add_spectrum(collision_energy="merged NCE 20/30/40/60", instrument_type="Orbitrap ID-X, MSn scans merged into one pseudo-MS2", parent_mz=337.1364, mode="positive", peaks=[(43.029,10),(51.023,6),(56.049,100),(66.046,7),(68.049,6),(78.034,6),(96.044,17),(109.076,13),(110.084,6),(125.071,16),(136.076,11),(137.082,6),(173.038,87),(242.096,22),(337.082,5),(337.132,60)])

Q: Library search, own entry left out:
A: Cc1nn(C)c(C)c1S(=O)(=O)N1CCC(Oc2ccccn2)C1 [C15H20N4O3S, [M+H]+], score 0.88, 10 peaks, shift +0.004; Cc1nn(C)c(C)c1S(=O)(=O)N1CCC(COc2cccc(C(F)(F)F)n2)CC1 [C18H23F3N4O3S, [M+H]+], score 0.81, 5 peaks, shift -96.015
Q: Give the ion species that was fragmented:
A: [M+H]+
Q: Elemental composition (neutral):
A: C20H20N2OS
Q: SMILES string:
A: CCN(C(=O)CCc1ccccc1)c1nc(-c2ccccc2)cs1
